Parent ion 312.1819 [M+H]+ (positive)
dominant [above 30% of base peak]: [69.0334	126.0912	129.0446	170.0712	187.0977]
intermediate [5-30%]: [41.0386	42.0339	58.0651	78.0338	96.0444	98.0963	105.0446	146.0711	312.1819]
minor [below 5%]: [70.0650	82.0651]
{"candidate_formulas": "C17H21N5O (0.0 ppm), C9H25N7O3S (+2.1 ppm), C16H25NO5 (+4.3 ppm); 9 CHNOPSFCl formulas within 5 ppm", "formula": "C17H21N5O", "fragments": "187.0977 C10H11N4+; 170.0712 C10H8N3+; 146.0711 C8H8N3+; 129.0446 C8H5N2+; 126.0912 C7H12NO+; 98.0963 C6H12N+; 96.0444 C5H6NO+; 69.0334 C4H5O+", "smiles": "c1cccnc1-c1cc(NC(C)CN2CCCC2=O)nc(C)n1", "instrument": "Orbitrap ID-X, MSn scans merged into one pseudo-MS2", "collision_energy": "merged NCE 20/40/45/60"}
